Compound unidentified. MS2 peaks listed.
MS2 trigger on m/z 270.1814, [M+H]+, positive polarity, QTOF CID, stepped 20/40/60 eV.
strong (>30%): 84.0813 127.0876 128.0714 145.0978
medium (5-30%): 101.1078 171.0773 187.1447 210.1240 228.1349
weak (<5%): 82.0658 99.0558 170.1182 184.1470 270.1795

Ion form [M+H]+; neutral M computed as 270.1814 - 1.0073 = 269.1741.
Against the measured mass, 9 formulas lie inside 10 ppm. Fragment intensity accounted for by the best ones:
C13H23N3O3 +0.7 ppm, 100%
C11H25F2N3S +1.5 ppm, 28%
C7H24N7O2P +4.5 ppm, 44%
C11H20FN7 -8.5 ppm, 21%
C11H22F3N3O +9.8 ppm, 23%
Fragment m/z 184.1470 (C9H18N3O+) is derivable from C13H23N3O3 only; C7H24N7O2P lacks the atoms for it.
Record: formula C13H23N3O3; mass accuracy +0.7 ppm; RDBE 4; chosen by fragment support.
Proposed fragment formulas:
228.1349 C10H18N3O3+, loss of propene (C3H6)
210.1240 C10H16N3O2+, loss of C3H8O
187.1447 C9H19N2O2+, loss of C4H5NO
145.0978 C6H13N2O2+, loss of C7H11NO
128.0714 C6H10NO2+, loss of C7H14N2O
127.0876 C6H11N2O+, loss of C7H13NO2
84.0813 C5H10N+, loss of C8H14N2O3; tetrahydropyridinium (piperidine type)
Bond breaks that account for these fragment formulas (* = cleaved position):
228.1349 *NC(=O)NC1CCN(C(=O)OC(C)C)CC1
210.1240 *C(=O)N1CCC(NC(=O)NC2CC2)CC1
187.1447 *NC1CCN(C(=O)OC(C)C)CC1
145.0978 *NC1CCN(C(=O)O*)CC1
The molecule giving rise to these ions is CC(C)OC(=O)N1CCC(NC(=O)NC2CC2)CC1 (C13H23N3O3).
